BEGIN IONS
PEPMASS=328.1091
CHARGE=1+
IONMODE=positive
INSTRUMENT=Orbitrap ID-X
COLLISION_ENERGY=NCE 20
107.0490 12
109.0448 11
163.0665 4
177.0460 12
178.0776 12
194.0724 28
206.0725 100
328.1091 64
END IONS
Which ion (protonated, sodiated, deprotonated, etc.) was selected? [M+H]+
Elemental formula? C17H14FN3O3
Proposed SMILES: O=C(COc1ccccc1)Nc1nnc(Cc2ccc(F)cc2)o1
